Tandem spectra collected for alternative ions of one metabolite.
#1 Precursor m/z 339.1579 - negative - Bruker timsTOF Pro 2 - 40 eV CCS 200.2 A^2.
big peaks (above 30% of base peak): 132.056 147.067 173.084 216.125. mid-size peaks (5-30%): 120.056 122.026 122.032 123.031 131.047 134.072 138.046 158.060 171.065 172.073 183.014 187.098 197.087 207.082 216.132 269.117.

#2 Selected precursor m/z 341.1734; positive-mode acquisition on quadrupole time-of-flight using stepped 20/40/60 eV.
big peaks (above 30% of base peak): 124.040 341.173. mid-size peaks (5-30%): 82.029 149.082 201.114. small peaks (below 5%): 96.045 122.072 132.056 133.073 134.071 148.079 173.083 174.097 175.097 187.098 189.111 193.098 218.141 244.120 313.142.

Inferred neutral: 340.1652 from 339.1579 as [M-H]-, 340.1661 from 341.1734 as [M+H]+
FORMULA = C17H20N6O2
FRAGMENTS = from the [M+H]+ precursor, 201.114 C11H13N4+; 173.083 C9H9N4+; 149.082 C7H9N4+; 124.040 C6H6NO2+; 82.029 C4H4NO+
SMILES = Cc1cn2nc(NC3CCN(C(=O)c4nc(C)oc4C)C3)ccc2n1
